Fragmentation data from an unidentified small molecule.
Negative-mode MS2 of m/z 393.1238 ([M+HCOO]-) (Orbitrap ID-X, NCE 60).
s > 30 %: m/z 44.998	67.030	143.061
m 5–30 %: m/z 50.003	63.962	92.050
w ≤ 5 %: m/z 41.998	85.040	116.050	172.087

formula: C16H20N4O3S
smiles: c1ccc(-n2ccnc2)c(CNC(=O)N(C)C2CCS(=O)(=O)C2)c1
